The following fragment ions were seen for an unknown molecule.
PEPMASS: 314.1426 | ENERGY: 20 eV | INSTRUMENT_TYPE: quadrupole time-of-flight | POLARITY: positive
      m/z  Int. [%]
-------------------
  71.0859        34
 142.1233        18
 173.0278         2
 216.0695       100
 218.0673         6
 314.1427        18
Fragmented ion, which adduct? [M+H]+
Determine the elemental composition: C15H23NO4S
Connectivity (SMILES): CC(C)(CC)C(=O)NCCOc1ccc(S(C)(=O)=O)cc1
